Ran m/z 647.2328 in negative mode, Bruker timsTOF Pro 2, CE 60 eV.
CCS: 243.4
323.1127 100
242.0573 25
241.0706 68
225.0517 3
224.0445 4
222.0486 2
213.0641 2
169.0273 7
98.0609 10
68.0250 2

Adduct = [2M-H]-
Formula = C15H15F3N4O
Groups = amide; benzene ring; trifluoromethyl
Smiles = O=C(CC1CC1)NC(c1cccc(C(F)(F)F)c1)c1nnc[nH]1
